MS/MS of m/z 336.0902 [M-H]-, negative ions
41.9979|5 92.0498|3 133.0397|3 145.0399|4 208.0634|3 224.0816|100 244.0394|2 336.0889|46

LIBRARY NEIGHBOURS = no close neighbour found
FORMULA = C19H16ClN3O
GROUPS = amide, aniline nitrogen, benzene ring, pyridine, aryl chloride
SMILES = O=C(Nc1cccc(NCc2ccncc2)c1)c1ccccc1Cl
NAME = 2-chloro-N-{3-[(4-pyridinylmethyl)amino]phenyl}benzamide
INSTRUMENT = Orbitrap ID-X
COLLISION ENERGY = stepped or merged NCE 20/30/60
